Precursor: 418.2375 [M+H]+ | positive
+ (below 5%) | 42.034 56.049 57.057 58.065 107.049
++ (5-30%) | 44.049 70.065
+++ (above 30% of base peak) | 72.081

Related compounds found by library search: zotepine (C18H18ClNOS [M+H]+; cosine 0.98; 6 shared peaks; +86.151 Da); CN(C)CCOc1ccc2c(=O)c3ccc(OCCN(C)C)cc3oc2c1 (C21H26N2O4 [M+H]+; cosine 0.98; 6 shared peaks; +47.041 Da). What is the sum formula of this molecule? C27H31NO3. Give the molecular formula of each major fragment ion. 72.081 C4H10N+, 70.065 C4H8N+, 44.049 C2H6N+. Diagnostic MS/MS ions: 58.065 = dimethyliminium. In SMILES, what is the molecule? CN(C)CCOc1ccc(C(=C(CCCO)c2ccccc2)c2ccc(O)cc2)cc1. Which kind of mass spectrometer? Orbitrap ID-X. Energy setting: 60% (normalized).
